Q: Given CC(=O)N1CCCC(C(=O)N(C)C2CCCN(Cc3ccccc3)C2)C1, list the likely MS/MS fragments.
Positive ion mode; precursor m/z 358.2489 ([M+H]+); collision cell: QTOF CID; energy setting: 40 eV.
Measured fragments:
91.0546  0.66 / 112.0762  0.07 / 174.1286  1.00 / 358.2495  0.03
CCS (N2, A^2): 183.2
